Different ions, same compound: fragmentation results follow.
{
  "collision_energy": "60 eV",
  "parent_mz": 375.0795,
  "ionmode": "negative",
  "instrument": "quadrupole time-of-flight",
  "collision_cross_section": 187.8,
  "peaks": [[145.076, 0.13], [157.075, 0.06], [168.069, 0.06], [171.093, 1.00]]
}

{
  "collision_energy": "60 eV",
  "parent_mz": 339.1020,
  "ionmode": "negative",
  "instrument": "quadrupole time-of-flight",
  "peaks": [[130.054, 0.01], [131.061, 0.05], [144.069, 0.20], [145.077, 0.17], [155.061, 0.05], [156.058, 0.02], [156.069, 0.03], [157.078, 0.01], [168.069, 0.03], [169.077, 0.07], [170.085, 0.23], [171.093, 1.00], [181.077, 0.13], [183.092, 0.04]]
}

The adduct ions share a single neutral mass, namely 340.1101 from 375.0795 as [M+Cl]-, 340.1093 from 339.1020 as [M-H]-.
Identify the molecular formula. C18H17ClN4O. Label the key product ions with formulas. from the [M-H]- precursor, 181.077 C12H9N2-; 171.093 C11H11N2-; 170.085 C11H10N2-; 145.077 C9H9N2-; 144.069 C9H8N2-. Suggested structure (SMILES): Cc1ccc2[nH]c(C3CCCN3C(=O)c3ccc(Cl)cn3)nc2c1.
